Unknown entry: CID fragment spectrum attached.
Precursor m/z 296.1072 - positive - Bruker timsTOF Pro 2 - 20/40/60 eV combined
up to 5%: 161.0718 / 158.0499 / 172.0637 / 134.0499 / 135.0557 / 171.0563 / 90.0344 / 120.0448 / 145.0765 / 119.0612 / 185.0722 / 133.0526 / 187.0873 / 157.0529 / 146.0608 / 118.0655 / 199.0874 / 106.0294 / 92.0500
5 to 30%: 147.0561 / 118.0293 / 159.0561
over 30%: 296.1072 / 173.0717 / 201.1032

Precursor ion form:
[M+H]+
Q: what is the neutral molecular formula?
C13H17N3O3S
Give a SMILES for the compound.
CS(=O)(=O)NC1CCCN(c2nccc3occc23)C1
